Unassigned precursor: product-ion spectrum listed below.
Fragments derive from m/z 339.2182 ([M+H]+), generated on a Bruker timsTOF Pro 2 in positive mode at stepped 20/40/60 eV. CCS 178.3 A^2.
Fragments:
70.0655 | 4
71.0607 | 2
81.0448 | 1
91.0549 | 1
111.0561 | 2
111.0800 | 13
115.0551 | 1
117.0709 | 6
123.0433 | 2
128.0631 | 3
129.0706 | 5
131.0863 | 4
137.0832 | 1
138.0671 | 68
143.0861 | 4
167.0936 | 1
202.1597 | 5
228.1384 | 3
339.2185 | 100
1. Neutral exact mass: 338.2107
2. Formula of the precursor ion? C20H27N4O+
3. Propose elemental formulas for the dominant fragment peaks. 138.0671 C6H8N3O+, 129.0706 C10H9+, 117.0709 C9H9+
4. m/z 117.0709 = C9H9+
5. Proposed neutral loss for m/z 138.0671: C14H19N
6. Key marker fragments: 70.0655 = pyrrolinium (proline/pyrrolidine immonium)
7. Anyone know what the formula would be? C20H26N4O
8. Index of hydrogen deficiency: 10
9. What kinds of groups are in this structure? amide; aniline nitrogen; benzene ring; pyrrolidine; pyrazole
10. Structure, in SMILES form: Cc1nn(C)c(N)c1C(=O)N1CCCC1C1CCCc2ccccc21
